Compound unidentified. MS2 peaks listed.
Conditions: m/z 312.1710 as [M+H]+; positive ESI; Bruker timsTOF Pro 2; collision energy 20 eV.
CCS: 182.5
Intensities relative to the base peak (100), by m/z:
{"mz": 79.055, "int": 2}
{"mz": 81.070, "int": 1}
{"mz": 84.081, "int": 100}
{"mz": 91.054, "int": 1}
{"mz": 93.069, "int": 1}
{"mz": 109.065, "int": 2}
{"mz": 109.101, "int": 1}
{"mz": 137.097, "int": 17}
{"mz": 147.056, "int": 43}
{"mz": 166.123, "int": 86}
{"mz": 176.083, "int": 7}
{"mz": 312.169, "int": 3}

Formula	C18H21N3O2
Name	N-[(5-phenyl-1,3,4-oxadiazol-2-yl)methyl]-4-oxaspiro[bicyclo[3.2.0]heptane-6,1'-cyclobutan]-7-amine
Smiles	c1ccc(-c2nnc(CNC3C4CCOC4C34CCC4)o2)cc1
